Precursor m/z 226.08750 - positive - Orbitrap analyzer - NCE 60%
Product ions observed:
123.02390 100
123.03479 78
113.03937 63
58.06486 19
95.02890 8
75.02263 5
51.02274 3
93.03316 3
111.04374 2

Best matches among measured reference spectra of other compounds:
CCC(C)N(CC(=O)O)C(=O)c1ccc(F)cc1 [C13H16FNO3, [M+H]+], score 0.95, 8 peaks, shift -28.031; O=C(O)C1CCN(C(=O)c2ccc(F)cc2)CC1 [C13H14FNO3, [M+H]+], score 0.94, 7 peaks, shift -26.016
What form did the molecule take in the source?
[M+H]+
What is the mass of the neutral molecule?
225.0801
Candidate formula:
C11H12FNO3
Tentative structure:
CC(C)(NC(=O)c1ccc(F)cc1)C(=O)O
